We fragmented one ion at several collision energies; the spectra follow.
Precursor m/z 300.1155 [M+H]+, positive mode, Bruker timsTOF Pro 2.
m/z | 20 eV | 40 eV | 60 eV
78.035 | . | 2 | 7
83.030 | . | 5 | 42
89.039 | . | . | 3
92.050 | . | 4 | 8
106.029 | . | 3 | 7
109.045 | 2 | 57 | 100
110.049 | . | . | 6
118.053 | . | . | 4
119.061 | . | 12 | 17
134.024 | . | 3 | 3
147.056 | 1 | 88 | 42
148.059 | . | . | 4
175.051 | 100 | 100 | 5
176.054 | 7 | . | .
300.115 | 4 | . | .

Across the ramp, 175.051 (C9H7N2O2+) is the base peak at the low end and 109.045 (C7H6F+) at the high end.
- Assign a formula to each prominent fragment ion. 175.051 C9H7N2O2+; 109.045 C7H6F+
- Elemental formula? C16H14FN3O2
- SMILES: Cn1cc(C(=O)NCc2cccc(F)c2)c(-c2ccoc2)n1
- Identify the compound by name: N-[(3-fluorophenyl)methyl]-3-(furan-3-yl)-1-methyl-1H-pyrazole-4-carboxamide
